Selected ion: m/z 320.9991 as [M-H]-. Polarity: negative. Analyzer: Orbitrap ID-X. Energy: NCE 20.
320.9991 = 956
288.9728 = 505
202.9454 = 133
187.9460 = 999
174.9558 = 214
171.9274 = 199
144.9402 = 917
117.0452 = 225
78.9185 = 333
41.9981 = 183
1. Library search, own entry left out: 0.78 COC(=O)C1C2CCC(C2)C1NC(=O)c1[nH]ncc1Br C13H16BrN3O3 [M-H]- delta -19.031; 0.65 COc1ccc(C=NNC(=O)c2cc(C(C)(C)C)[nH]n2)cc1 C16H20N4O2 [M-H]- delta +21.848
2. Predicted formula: C12H11BrN4O2
3. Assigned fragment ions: 288.9728 C11H6BrN4O-, 187.9460 C4H3BrN3O-, 144.9402 C3H2BrN2-, 117.0452 C7H5N2-, 78.9185 Br-
4. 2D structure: COc1ccccc1C=NNC(=O)c1[nH]ncc1Br
5. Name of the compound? 4-bromo-N'-(2-methoxybenzylidene)-1H-pyrazole-5-carbohydrazide
